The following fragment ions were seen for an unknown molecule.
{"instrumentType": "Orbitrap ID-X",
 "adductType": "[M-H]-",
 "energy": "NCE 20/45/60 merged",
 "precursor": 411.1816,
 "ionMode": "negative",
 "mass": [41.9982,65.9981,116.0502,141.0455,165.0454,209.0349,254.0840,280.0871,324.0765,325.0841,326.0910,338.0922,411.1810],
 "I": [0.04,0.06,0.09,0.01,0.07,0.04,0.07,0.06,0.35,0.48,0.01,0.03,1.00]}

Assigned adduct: [M-H]-. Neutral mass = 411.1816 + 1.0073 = 412.1889 Da.
How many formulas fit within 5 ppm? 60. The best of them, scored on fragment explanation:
C20H25ClN8 -0.5 ppm, 80%
C17H28N6O4S -1.0 ppm, 86%
C22H28ClF3N2 -1.1 ppm, 74%
C25H24N4O2 -2.5 ppm, 99%
Consensus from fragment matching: C25H24N4O2 (-2.5 ppm error, RDBE 16).
Going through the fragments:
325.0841 C20H11N3O2-, loss of C5H12N
324.0765 C20H10N3O2-, loss of C5H13N
280.0871 C19H10N3-, loss of C6H13NO2
254.0840 C18H10N2-, loss of C7H13N2O2
165.0454 C11H5N2-, loss of C14H18N2O2
116.0502 C8H6N-, loss of C17H17N3O2
65.9981 C3NO-, loss of C22H23N3O
Putative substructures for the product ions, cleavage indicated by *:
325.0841 *n1cc(C2=C(c3c[nH]c4ccccc34)C(=O)NC2=O)c2ccccc21
324.0765 *n1cc(C2=C(c3c[nH]c4ccccc34)C(=O)NC2=O)c2ccccc21
116.0502 *c1c[nH]c2ccccc12
Identified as bisindolylmaleimide i (C25H24N4O2); SMILES: CN(C)CCCn1cc(C2=C(c3c[nH]c4ccccc34)C(=O)NC2=O)c2ccccc21
